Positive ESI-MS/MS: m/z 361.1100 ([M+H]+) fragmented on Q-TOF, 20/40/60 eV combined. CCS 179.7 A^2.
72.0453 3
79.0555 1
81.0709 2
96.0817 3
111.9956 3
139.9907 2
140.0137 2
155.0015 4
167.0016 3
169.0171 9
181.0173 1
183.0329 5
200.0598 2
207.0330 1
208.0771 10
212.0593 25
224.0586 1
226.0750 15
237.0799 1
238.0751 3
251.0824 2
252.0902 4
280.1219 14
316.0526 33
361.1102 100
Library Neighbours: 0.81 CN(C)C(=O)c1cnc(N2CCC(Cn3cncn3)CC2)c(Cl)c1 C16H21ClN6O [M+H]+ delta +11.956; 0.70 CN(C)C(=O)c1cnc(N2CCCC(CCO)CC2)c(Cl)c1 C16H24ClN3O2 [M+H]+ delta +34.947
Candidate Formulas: C14H21ClN4O3S (+1.2 ppm), C10H19F3N6OS2 (+3.7 ppm), C17H19F3O3S (+5.6 ppm), C11H21FN2O8S (+6.8 ppm), C14H17F5O5 (+8.6 ppm); 117 CHNOPSFCl formulas within 10 ppm
Formula: C14H21ClN4O3S
Rdbe: 6
Smiles: CN(C)C(=O)c1cnc(N2CCC(CS(N)(=O)=O)CC2)c(Cl)c1
Name: 5-chloro-N,N-dimethyl-6-[4-(sulfamoylmethyl)piperidin-1-yl]pyridine-3-carboxamide
